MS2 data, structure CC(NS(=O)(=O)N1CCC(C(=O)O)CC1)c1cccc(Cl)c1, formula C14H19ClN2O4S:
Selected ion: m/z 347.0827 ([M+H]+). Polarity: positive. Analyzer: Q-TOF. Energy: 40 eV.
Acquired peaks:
84.082, 208 = C5H10N+;
103.055, 374 = C8H7+;
112.077, 308 = C6H10NO+;
130.087, 111 = C6H12NO2+;
139.032, 996;
163.055, 286;
164.038, 999 = C5H10NO3S+;
209.060, 146
